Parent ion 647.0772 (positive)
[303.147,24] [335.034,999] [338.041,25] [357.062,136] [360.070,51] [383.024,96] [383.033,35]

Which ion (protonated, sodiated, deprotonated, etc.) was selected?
[2M+Na]+
Monoisotopic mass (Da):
312.0448
Which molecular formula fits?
C12H13ClN4O2S
Instrument:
Bruker timsTOF Pro 2
Collision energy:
20/40/60 eV combined
CCS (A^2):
242.5
